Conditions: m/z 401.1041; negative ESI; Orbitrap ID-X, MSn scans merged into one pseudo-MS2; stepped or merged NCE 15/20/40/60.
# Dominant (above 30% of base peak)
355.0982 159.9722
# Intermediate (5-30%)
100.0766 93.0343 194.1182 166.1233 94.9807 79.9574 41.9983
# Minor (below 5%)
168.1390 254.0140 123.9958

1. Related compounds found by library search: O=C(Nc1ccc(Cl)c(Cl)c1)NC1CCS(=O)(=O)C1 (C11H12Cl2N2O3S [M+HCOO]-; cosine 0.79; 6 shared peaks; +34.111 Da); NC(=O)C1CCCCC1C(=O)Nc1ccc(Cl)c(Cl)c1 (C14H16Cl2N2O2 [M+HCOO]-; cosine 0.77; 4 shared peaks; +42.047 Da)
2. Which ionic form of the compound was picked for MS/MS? [M+HCOO]-
3. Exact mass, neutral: 356.1058
4. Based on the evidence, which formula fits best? C17H22Cl2N2O2
5. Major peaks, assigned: 355.0982 C17H21Cl2N2O2-, 194.1182 C11H16NO2-, 168.1390 C10H18NO-, 166.1233 C10H16NO-, 159.9722 C6H4Cl2N-, 100.0766 C5H10NO-, 93.0343 C6H5O-, 41.9983 CNO-
6. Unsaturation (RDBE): 7
7. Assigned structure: CC(C)(C)C(=O)N1CCC(C(=O)Nc2ccc(Cl)c(Cl)c2)CC1
